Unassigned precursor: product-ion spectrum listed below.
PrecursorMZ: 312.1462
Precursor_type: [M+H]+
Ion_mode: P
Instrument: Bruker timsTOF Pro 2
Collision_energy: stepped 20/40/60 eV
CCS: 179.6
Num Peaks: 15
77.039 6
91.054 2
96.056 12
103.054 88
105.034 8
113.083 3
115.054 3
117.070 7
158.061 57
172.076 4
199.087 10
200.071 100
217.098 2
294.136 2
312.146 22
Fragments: 200.071 C12H10NO2+, 199.087 C12H11N2O+, 172.076 C11H10NO+, 158.061 C10H8NO+, 96.056 C4H6N3+, 77.039 C6H5+
Formula: C16H17N5O2
Rdbe: 11
Groups: amide, benzene ring
Smiles: CC(NC(=O)CCc1ncc(-c2ccccc2)o1)c1nc[nH]n1
